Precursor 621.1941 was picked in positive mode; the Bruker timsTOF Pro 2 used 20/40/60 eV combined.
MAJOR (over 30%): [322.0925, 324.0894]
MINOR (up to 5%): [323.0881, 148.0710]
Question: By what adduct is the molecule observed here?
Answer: [2M+Na]+
Question: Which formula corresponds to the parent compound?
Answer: C13H18ClN3O3
Question: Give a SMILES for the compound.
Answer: c1(Cl)cnn(CC)c1C(=O)N(CC(C)C(=O)O)C1CC1
